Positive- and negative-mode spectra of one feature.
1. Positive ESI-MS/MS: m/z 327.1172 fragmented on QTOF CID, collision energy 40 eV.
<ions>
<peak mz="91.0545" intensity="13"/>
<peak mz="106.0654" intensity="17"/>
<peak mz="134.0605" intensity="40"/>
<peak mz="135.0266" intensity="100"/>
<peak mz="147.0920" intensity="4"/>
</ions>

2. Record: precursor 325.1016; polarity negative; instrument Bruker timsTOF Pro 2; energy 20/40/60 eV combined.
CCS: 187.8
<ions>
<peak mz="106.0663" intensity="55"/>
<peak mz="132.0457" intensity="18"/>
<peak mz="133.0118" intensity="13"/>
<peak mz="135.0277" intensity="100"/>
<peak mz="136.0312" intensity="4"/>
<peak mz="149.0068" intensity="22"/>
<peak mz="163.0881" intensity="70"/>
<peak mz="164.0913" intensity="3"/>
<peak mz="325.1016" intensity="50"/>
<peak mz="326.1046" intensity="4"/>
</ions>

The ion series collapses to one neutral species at 326.1099 from 327.1172 as [M+H]+; 326.1089 from 325.1016 as [M-H]-.
1. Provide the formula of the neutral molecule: C18H18N2O2S
2. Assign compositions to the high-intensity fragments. from the [M-H]- precursor, 163.0881 C9H11N2O-, 149.0068 C8H5OS-, 135.0277 C8H7S-, 132.0457 C8H6NO-, 106.0663 C7H8N-
3. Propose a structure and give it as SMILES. CNC(=O)Cc1ccccc1NC(=O)C1CSc2ccccc21
